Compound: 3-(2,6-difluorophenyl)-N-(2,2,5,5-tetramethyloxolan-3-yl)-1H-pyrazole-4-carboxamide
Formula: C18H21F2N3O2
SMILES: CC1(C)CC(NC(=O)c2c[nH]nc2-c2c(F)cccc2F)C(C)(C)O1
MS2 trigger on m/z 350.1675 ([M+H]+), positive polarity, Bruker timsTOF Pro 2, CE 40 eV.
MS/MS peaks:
109.101   9 "C8H13+";
126.128   8 "C8H16N+";
180.026   2;
181.058   3 "C9H7F2N2+";
206.053   5 "C10H6F2N3+";
207.037   100 "C10H5F2N2O+";
224.064   5 "C10H8F2N3O+"
Ion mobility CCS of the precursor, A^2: 177.9
